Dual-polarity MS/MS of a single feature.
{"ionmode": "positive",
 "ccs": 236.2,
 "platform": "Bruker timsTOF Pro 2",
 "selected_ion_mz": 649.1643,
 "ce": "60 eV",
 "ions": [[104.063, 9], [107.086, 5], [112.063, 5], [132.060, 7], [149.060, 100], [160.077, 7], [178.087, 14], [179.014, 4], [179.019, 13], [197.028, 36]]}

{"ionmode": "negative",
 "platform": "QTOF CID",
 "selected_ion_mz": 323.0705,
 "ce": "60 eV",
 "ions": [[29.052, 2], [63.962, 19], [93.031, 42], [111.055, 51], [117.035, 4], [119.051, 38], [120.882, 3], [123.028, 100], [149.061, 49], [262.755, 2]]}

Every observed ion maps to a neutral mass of 324.0785 from 649.1643 as [2M+H]+; 324.0778 from 323.0705 as [M-H]-.
- Formula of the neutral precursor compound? C14H16N2O5S
- Major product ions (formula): from the [2M+H]+ precursor, 197.028 C9H9O3S+, 149.060 C9H9O2+, 112.063 C5H8N2O+, 107.086 C8H11+, 104.063 C8H8+
- Molecular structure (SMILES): CCc1oncc1NS(=O)(=O)c1cc(C)c(C)c(C(=O)O)c1
- Best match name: 5-[(5-ethyl-1,2-oxazol-4-yl)sulfamoyl]-2,3-dimethylbenzoic acid
